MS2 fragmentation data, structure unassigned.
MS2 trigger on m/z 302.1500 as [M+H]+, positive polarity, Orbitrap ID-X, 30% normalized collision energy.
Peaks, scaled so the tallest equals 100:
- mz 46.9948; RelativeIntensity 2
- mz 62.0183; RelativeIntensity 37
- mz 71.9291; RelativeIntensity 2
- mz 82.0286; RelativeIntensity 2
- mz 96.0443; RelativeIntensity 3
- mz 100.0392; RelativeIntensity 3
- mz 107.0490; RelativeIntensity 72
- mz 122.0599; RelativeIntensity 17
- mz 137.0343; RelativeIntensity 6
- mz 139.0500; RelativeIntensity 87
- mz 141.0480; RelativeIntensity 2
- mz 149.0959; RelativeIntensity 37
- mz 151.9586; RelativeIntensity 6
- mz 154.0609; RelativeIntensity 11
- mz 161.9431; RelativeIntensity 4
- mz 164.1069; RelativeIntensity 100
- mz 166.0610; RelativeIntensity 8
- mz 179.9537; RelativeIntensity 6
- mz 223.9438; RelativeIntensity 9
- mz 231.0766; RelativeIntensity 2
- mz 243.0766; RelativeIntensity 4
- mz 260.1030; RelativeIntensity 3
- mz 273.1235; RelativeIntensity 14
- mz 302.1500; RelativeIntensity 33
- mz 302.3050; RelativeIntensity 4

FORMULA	C16H19N3O3
SMILES	CCCOc1ccc(CNC(=O)c2cnc(OC)nc2)cc1
NAME	2-METHOXY-N-[(4-PROPOXYPHENYL)METHYL]PYRIMIDINE-5-CARBOXAMIDE
